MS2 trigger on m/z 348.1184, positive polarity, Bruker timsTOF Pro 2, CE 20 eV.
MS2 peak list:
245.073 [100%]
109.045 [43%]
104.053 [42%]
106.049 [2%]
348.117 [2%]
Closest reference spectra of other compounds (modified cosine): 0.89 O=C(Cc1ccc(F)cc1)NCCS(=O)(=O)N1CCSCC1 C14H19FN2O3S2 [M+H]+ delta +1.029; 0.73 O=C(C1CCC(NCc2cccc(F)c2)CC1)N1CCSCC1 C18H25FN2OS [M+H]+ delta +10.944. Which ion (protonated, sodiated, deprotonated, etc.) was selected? [M+H]+. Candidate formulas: C16H17N3O6 (-1.8 ppm), C17H18FN3O2S (+2.2 ppm), C8H17F3N7O3P (+8.3 ppm), C12H16F3N7S (-8.3 ppm), C16H17F4NO3 (-9.6 ppm); 80 CHNOPSFCl formulas within 10 ppm. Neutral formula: C17H18FN3O2S. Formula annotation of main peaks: 245.073 C13H10FN2O2+; 109.045 C7H6F+; 104.053 C4H10NS+. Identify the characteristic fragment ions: 109.045 = fluorobenzyl. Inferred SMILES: O=C(Nc1cccn(Cc2ccc(F)cc2)c1=O)N1CCSCC1.
